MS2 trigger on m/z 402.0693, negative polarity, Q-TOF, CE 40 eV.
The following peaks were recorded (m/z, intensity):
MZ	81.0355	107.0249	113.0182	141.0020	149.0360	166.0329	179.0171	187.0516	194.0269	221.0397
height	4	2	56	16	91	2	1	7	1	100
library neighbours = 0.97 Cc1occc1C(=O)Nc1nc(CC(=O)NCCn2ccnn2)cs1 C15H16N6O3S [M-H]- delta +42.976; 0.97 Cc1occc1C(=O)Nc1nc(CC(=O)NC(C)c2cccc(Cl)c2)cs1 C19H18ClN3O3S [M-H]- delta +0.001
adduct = [M-H]-
neutral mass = 403.0757
formula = C19H18ClN3O3S
smiles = Cc1occc1C(=O)Nc1nc(CC(=O)NC(C)c2ccc(Cl)cc2)cs1
